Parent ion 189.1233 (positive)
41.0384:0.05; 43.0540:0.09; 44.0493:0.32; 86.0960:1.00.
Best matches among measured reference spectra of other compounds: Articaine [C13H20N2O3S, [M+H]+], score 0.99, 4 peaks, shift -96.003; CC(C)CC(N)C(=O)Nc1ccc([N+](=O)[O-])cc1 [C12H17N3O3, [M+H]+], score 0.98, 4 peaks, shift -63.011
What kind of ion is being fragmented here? [M+H]+
Based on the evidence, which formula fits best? C8H16N2O3
Identify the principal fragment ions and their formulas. 86.0960 C5H12N+, 44.0493 C2H6N+, 43.0540 C3H7+, 41.0384 C3H5+
If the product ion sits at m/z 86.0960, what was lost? C3H5NO3
Structural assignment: CC(C)CC(NC(=O)CN)C(=O)O
Best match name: Glycyl-L-leucine
MS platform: Orbitrap ID-X
CE: NCE 60
